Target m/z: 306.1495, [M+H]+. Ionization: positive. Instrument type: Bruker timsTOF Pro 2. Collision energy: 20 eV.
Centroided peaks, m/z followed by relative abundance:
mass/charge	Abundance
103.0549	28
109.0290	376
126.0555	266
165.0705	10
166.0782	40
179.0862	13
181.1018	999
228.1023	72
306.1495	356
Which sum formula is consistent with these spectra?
C20H19NO2
Elucidated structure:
Cc1ccoc1C(=O)NCC(c1ccccc1)c1ccccc1
